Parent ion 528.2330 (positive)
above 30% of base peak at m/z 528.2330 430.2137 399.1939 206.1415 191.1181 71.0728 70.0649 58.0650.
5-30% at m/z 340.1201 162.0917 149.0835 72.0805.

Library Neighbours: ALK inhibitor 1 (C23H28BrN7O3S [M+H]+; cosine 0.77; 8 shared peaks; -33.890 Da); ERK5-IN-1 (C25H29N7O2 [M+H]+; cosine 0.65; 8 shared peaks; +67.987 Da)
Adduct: [M+H]+
Neutral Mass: 527.2257
Candidate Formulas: C26H28F3N7O2 (+0.1 ppm), C16H35F2N5O12 (+1.3 ppm), C31H33N3O3S (+2.8 ppm), C24H34FN3O9 (-4.1 ppm), C26H34ClN7OS (+4.4 ppm); 157 CHNOPSFCl formulas within 5 ppm
Formula: C26H28F3N7O2
Fragments: 191.1181 C11H15N2O+; 72.0805 C4H10N+; 71.0728 C4H9N+; 70.0649 C4H8N+; 58.0650 C3H8N+
Smiles: COc1cc(N2CCN(C)CC2)ccc1Nc1ncc2c(n1)N(C)c1ccccc1C(=O)N2CC(F)(F)F
Name: DCLK1-IN-1
Instrument: Orbitrap ID-X
Collision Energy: NCE 45%
